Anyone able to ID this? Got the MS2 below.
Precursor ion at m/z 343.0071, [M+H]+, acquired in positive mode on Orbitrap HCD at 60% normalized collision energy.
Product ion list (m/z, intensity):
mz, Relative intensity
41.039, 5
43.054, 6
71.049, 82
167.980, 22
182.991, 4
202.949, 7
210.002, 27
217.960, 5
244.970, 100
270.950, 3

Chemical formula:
C14H12Cl2N2O2S
SMILES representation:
O=C(Nc1nc(-c2ccc(Cl)cc2Cl)cs1)C1CCCO1
Known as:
N-[4-(2,4-dichlorophenyl)-1,3-thiazol-2-yl]tetrahydro-2-furancarboxamide
